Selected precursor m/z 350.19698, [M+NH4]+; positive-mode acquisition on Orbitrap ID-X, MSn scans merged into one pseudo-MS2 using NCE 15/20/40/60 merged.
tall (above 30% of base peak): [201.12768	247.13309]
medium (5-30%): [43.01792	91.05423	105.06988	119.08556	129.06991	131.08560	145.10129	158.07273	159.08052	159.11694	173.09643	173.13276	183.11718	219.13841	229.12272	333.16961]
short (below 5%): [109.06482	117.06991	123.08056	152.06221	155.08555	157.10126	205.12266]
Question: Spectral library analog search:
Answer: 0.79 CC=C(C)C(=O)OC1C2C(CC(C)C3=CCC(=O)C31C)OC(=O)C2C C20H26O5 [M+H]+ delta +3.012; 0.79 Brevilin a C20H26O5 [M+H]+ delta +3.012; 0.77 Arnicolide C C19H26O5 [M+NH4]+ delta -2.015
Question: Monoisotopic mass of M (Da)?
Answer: 332.1624
Question: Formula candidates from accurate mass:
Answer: C12H24N6O3S (+0.3 ppm), C15H20F4N4 (+2.2 ppm), C19H24O5 (+2.3 ppm), C12H22ClFN8 (-2.5 ppm), C9H25FN6O4S (-3.2 ppm); 21 CHNOPSFCl formulas within 5 ppm
Question: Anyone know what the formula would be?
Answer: C19H24O5
Question: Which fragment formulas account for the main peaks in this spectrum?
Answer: 247.13309 C15H19O3+; 229.12272 C15H17O2+; 201.12768 C14H17O+; 173.09643 C12H13O+; 131.08560 C10H11+; 105.06988 C8H9+; 91.05423 C7H7+; 43.01792 C2H3O+
